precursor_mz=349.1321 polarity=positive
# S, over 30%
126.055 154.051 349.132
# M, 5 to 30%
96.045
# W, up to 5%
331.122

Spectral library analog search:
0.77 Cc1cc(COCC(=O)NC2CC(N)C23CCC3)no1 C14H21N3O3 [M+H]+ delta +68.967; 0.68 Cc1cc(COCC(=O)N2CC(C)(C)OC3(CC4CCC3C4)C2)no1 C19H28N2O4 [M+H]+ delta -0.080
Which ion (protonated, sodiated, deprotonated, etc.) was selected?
[M+H]+
Give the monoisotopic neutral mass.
348.1241
Formulas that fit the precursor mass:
C18H21ClN2O3 (+2.2 ppm), C15H25Cl2F3O (+3.9 ppm), C11H23F3N4OS2 (-4.9 ppm); 90 CHNOPSFCl formulas within 10 ppm
Assigned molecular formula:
C18H21ClN2O3
What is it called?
1-[2-(3-chlorophenyl)piperidin-1-yl]-2-[(5-methyl-1,2-oxazol-3-yl)methoxy]ethan-1-one
SMILES:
Cc1cc(COCC(=O)N2CCCCC2c2cccc(Cl)c2)no1
Instrument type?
Bruker timsTOF Pro 2
Collision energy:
20 eV
CCS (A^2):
183.1
